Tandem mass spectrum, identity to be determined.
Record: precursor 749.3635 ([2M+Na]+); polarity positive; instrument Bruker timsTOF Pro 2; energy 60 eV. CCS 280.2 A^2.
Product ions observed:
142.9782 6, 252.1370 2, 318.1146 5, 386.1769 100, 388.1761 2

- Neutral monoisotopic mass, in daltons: 363.1868
- Give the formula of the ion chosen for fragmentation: C40H58N2NaO6S2+
- Which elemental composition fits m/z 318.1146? C15H21NNaO3S+
- Formula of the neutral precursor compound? C20H29NO3S
- What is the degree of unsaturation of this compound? 7
- Connectivity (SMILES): O=C(CCS(=O)(=O)C1CCCC1)NC1CCC(c2ccccc2)CC1
- Name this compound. 3-(cyclopentanesulfonyl)-N-(4-phenylcyclohexyl)propanamide
